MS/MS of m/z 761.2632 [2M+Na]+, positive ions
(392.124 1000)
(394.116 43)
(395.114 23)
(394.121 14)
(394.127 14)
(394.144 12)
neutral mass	369.1358
formula	C16H23N3O5S
precursor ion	C32H46N6NaO10S2+
instrument	Bruker timsTOF Pro 2
collision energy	40 eV
ccs	271.1
